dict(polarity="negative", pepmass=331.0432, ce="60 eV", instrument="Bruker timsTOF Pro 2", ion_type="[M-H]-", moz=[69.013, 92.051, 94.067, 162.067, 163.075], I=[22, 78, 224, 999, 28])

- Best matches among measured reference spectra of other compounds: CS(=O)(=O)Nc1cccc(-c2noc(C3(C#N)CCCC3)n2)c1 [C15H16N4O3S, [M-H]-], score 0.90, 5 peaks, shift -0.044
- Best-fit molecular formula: C15H13ClN4OS
- Identified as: N-[5-(2-chlorophenyl)-1,2,4-thiadiazol-3-yl]-1-cyanocyclopentane-1-carboxamide
- Can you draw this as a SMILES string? N#CC1(C(=O)Nc2nsc(-c3ccccc3Cl)n2)CCCC1
